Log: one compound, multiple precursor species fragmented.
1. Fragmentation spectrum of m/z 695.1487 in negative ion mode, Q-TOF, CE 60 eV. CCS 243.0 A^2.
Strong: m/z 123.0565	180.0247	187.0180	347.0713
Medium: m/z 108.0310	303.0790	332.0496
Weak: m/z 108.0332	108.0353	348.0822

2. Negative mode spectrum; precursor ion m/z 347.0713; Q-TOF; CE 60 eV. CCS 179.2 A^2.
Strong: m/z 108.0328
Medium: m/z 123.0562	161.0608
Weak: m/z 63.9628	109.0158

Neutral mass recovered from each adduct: 348.0780 from 695.1487 as [2M-H]-; 348.0786 from 347.0713 as [M-H]-.
formula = C16H16N2O5S
fragments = from the [2M-H]- precursor, 187.0180 C6H7N2O3S-; 123.0565 C6H7N2O-; 108.0332 C5H4N2O-
name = 7-[(6-methoxypyridin-3-yl)sulfamoyl]-2,3-dihydro-1H-indene-5-carboxylic acid
smiles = COc1ccc(NS(=O)(=O)c2cc(C(=O)O)cc3c2CCC3)cn1
